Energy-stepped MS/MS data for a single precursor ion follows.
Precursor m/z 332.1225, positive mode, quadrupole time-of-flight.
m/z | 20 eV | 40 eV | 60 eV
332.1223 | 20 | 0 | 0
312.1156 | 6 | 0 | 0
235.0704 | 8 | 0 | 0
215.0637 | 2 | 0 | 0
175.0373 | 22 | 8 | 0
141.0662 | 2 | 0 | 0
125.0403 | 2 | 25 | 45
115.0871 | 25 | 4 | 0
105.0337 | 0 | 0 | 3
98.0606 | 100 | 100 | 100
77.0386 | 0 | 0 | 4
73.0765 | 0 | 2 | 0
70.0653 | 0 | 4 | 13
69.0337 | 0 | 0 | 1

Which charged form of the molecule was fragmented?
[M+H]+
Major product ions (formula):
175.0373 C8H6F3O+; 115.0871 C5H11N2O+; 98.0606 C5H8NO+; 70.0653 C4H8N+
MolecularFormula:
C14H16F3N3O3
SMILES:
CN1CC(NC(=O)NCc2ccc(OC(F)F)c(F)c2)CC1=O
What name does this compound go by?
1-{[4-(difluoromethoxy)-3-fluorophenyl]methyl}-3-[(3S)-1-methyl-5-oxopyrrolidin-3-yl]urea
